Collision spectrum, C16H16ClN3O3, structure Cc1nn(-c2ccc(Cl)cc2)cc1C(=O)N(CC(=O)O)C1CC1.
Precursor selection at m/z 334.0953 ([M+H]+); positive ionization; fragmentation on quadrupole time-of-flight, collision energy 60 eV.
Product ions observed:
x:111.000 abundance:73 annotation:C6H4Cl+
x:123.000 abundance:46
x:128.062 abundance:20
x:129.059 abundance:15
x:138.011 abundance:47
x:150.011 abundance:100
x:155.061 abundance:19 annotation:C10H7N2+
x:156.068 abundance:19 annotation:C10H8N2+
x:164.026 abundance:15
x:176.014 abundance:15
x:178.006 abundance:30
x:219.032 abundance:50 annotation:C11H8ClN2O+
CCS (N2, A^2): 179.7
